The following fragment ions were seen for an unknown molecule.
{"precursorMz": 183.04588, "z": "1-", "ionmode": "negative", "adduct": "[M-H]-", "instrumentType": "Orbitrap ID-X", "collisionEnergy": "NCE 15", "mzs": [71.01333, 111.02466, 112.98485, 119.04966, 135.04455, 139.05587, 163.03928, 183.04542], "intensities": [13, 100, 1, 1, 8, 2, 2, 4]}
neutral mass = 184.0536
precursor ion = C9H8FO3-
fragments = 135.04455 C8H7O2-, 111.02466 C6H4FO-, 71.01333 C3H3O2-
formula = C9H9FO3
rdbe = 5
groups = carboxylic acid; benzene ring; aryl fluoride
smiles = CC(Oc1ccccc1F)C(=O)O
name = 2-(2-fluorophenoxy)propanoic acid
